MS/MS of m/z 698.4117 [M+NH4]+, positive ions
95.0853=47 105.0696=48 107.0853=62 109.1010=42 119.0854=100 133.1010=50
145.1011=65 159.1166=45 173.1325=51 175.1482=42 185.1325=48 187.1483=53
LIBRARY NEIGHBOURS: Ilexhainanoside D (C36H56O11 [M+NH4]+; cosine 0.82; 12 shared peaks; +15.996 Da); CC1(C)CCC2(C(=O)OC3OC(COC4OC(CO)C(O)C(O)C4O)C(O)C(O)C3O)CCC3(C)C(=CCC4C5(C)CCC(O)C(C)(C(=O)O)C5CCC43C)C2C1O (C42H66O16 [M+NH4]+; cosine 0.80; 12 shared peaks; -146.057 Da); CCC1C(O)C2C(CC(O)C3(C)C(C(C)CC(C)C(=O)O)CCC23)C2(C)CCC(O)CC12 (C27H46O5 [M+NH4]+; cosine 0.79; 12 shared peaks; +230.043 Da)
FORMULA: C36H56O12
FRAGMENTS: 187.1483 C14H19+; 173.1325 C13H17+; 145.1011 C11H13+; 119.0854 C9H11+; 107.0853 C8H11+
CLASS: Prenol lipids / Terpene glycosides
NAME: Suavissimoside R1
SMILES: O=C(OC1OC(CO)C(O)C(O)C1O)C12CCC(C)C(C)(O)C1C1=CCC3C4(C)CC(O)C(O)C(C)(C(=O)O)C4CCC3(C)C1(C)CC2
INSTRUMENT: Orbitrap ID-X
COLLISION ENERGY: NCE 60%
